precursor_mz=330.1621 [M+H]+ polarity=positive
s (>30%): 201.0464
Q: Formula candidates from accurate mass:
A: C20H24ClNO (+0.6 ppm), C12H22F3N3O4 (-4.3 ppm), C15H24ClF4N (+4.5 ppm); 21 CHNOPSFCl formulas within 5 ppm
Q: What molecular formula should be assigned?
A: C20H24ClNO
Q: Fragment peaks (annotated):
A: 201.0464 C13H10Cl+
Q: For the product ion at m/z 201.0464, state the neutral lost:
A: C7H15NO
Q: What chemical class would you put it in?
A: Benzenoids > Benzene and substituted derivatives > Diphenylmethanes
Q: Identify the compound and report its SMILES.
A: Clc1ccc(C(OCCN2CCCCC2)c2ccccc2)cc1
Q: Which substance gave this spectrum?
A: cloperastine
Q: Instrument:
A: Orbitrap ID-X
Q: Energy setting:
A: NCE 20%
